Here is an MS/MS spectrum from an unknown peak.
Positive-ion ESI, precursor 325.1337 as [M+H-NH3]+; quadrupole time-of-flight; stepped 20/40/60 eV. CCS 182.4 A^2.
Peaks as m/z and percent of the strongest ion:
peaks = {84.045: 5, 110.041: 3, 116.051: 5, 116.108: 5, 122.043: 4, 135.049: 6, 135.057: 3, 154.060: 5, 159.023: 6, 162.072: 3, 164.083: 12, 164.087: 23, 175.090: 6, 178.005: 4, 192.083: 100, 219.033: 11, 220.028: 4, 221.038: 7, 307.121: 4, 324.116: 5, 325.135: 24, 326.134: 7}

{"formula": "C19H20FN3O2", "groups": "amide, aniline nitrogen, benzene ring, pyrrolidine, aryl fluoride", "smiles": "Cc1c(NC(=O)c2ccc(N3CCCC3)c(F)c2)cccc1C(N)=O"}
